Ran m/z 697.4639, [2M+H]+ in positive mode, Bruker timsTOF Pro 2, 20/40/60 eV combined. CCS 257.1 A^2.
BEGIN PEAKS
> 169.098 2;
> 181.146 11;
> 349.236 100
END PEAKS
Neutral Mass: 348.2274
Formula: C17H28N6O2
Fragments: 349.236 C17H29N6O2+; 181.146 C9H17N4+
Smiles: CC(C)N1CCC(NC(=O)N2CCn3c(nnc3C(C)(C)C)C2)C1=O
Name: 3-tert-butyl-N-[2-oxo-1-(propan-2-yl)pyrrolidin-3-yl]-5H,6H,7H,8H-[1,2,4]triazolo[4,3-a]pyrazine-7-carboxamide
